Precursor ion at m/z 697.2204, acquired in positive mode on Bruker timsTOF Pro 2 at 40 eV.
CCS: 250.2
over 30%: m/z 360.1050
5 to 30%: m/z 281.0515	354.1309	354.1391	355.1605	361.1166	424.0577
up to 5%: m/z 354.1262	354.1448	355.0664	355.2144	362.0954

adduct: [2M+Na]+
neutral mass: 337.1148
formula: C17H20FNO3S
